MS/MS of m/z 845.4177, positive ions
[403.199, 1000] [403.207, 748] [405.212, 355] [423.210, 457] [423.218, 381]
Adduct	[2M+H]+
Neutral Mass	422.2042
Formula	C20H25F3N6O
Instrument	Bruker timsTOF Pro 2
Collision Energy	40 eV
Ccs	263.2
